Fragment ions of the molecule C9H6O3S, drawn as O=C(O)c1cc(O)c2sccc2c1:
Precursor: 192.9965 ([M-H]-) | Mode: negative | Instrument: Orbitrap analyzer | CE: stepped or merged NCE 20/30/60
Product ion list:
- big peaks [>30%]: 149.006, 192.996
- mid-size peaks [5-30%]: 120.003, 121.011, 80.980
- small peaks [<5%]: 89.039
